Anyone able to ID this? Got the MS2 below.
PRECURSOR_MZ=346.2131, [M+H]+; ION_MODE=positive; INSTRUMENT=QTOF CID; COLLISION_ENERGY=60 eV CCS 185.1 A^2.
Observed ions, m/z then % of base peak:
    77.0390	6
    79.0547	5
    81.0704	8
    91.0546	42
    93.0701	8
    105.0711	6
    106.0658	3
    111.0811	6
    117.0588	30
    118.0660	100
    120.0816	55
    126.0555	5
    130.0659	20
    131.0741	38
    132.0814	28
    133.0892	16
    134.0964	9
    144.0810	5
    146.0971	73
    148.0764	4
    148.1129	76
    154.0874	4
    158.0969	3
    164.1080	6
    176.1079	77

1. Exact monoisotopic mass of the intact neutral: 345.2052
2. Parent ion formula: C19H28N3O3+
3. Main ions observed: 176.1079 C11H14NO+; 148.1129 C10H14N+; 146.0971 C10H12N+; 120.0816 C8H10N+; 118.0660 C8H8N+
4. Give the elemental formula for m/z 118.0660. C8H8N+
5. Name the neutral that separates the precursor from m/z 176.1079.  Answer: C8H14N2O2
6. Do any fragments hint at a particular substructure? 91.0546 = benzyl/tropylium
7. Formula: C19H27N3O3
8. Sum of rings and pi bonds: 8
9. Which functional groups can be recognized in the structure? aniline nitrogen, urea, benzene ring, morpholine, pyrrolidine
10. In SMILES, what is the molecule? C1N(C(=O)NCc2ccccc2N2CCOCC2)CCC12CCOC2
